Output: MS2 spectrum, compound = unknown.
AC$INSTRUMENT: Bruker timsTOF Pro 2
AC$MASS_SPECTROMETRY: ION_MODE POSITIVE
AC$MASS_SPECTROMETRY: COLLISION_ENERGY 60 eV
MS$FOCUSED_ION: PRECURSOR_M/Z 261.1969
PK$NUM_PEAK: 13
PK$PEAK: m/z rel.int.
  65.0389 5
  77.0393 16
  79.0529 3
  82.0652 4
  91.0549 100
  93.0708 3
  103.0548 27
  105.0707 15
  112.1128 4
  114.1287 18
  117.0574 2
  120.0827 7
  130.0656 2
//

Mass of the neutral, [M+H]+ basis: 261.1969 - 1.0073 = 260.1896 Da
5 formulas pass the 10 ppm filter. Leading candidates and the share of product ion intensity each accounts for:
C13H25FN2O2 -1.5 ppm, 16%
C16H24N2O +2.9 ppm, 99%
C9H21FN8 +8.8 ppm, 18%
The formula C16H24N2O best accounts for the observed fragments, at +2.9 ppm and RDBE 6.
Fragment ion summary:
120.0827 C8H10N+, loss of C8H15NO
114.1287 C7H16N+, loss of C9H9NO
105.0707 C8H9+, loss of C8H16N2O
103.0548 C8H7+, loss of C8H18N2O
91.0549 C7H7+, loss of C9H18N2O; benzyl/tropylium
77.0393 C6H5+, loss of C10H20N2O; phenyl
65.0389 C5H5+, loss of C11H20N2O
Assign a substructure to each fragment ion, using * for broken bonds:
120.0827 *C(CN)c1ccccc1
114.1287 *N1CCCCCCC1
105.0707 *CC(*)c1ccccc1
103.0548 *CC(*)c1ccccc1
Output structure NCC(C(=O)N1CCCCCCC1)c1ccccc1, formula C16H24N2O.
